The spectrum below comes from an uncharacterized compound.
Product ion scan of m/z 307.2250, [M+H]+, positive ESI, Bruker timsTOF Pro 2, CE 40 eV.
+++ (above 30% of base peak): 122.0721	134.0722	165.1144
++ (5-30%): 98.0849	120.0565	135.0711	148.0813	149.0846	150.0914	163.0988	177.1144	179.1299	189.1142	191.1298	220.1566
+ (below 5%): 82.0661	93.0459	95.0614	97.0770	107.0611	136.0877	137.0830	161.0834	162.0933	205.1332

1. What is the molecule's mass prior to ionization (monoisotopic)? 306.2168
2. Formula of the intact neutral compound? C15H26N6O
3. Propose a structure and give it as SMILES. CC(C)NC(=O)CN1CCN(c2nccnc2N(C)C)CC1
